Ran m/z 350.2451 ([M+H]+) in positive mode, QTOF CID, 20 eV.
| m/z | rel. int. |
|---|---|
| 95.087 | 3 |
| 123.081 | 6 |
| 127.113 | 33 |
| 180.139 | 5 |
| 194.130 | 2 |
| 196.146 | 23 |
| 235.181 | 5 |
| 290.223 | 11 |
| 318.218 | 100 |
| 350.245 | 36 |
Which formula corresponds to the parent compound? C19H31N3O3. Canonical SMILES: COC1(C(=O)N2CCCN(Cc3cc(C)on3)CC2)CCCCCC1.
